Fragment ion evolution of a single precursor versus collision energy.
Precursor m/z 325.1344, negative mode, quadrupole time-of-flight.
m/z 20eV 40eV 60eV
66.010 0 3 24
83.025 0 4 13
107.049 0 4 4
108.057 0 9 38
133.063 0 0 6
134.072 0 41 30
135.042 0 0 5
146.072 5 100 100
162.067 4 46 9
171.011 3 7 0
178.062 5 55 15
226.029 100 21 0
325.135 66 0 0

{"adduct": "[M-H]-", "fragments": "226.029 C8H8N3O3S-; 108.057 C5H6N3-; 66.010 C2N3-", "formula": "C14H22N4O3S", "name": "1-(azepan-1-yl)-2-[(5-cyclopropyl-1H-1,2,4-triazol-3-yl)sulfonyl]propan-1-one", "smiles": "CC(C(=O)N1CCCCCC1)S(=O)(=O)c1n[nH]c(C2CC2)n1"}
